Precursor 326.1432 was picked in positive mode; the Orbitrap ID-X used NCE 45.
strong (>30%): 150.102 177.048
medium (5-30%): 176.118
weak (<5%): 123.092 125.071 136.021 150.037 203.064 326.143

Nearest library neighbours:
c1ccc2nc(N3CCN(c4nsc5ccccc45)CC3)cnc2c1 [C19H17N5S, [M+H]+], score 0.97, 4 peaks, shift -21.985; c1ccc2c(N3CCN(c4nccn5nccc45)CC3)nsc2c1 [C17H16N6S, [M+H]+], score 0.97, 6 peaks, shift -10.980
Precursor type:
[M+H]+
Formula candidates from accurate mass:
C17H19N5S (-0.6 ppm), C12H22F2N3O3P (-2.3 ppm), C12H23NO9 (-4.2 ppm), C14H26ClFNO2P (-4.5 ppm); 20 CHNOPSFCl formulas within 5 ppm
Which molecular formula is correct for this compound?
C17H19N5S
Note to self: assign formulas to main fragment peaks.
177.048 C9H9N2S+; 176.118 C10H14N3+; 150.102 C8H12N3+
Compound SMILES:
Cc1cc(C)nc(N2CCN(c3nsc4ccccc34)CC2)n1
